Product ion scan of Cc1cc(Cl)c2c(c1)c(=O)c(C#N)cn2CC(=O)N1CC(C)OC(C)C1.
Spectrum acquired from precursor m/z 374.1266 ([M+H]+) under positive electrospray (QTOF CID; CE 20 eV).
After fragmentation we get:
114.092:127[C6H12NO+] 128.108:471[C7H14NO+] 156.103:516[C8H14NO2+] 374.128:999[C19H21ClN3O3+]
